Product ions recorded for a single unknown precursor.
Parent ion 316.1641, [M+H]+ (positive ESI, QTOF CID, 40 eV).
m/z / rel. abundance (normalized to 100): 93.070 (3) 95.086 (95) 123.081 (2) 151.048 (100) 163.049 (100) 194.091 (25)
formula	C15H20F3N3O
smiles	CN(Cc1nccn1CC(F)(F)F)C(=O)C1CC2CCC1C2
name	N-methyl-N-{[1-(2,2,2-trifluoroethyl)-1H-imidazol-2-yl]methyl}bicyclo[2.2.1]heptane-2-carboxamide
